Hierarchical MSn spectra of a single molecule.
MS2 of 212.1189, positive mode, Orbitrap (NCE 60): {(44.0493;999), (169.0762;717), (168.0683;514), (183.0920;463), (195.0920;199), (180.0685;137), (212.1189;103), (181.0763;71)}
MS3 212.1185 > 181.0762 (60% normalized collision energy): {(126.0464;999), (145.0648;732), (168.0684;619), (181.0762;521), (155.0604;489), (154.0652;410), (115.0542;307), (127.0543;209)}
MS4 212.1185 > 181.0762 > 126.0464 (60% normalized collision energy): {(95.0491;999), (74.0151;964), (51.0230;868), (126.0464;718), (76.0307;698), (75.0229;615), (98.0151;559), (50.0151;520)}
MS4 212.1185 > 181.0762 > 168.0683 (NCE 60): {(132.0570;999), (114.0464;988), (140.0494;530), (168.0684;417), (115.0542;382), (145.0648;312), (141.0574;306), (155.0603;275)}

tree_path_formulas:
C13H14N3+ -(CH5N)-> C12H9N2+ -(CH)-> C11H8N2+
{"adduct": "[M+H]+", "formula": "C13H13N3", "class": "Benzazepines", "smiles": "c1cnc2cc3c(cc2n1)C1CNCC3C1", "name": "Varenicline"}
